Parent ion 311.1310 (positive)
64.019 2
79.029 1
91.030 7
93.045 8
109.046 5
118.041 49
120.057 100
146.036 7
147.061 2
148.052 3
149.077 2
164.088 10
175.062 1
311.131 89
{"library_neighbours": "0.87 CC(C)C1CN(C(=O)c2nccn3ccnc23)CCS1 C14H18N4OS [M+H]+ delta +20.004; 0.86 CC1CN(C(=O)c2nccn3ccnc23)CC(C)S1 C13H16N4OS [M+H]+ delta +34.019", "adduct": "[M+H]+", "neutral_mass": "310.1230", "candidate_formulas": "C16H22O4S (-0.5 ppm), C6H18ClF3N8O (-2.2 ppm), C17H15FN4O (+2.4 ppm), C13H21ClF2N2O2 (-7.2 ppm), C12H24ClN2O3P (+7.8 ppm); 38 CHNOPSFCl formulas within 10 ppm", "formula": "C17H15FN4O", "diagnostic_ions": "109.046 = fluorobenzyl", "groups": "amide; benzene ring; pyrrolidine; imidazole; aryl fluoride", "name": "3-(2-fluorophenyl)-1-{imidazo[1,2-a]pyrazine-8-carbonyl}pyrrolidine", "smiles": "O=C(c1nccn2ccnc12)N1CCC(c2ccccc2F)C1", "instrument": "Bruker timsTOF Pro 2", "collision_energy": "20/40/60 eV combined", "ccs": "172.5"}
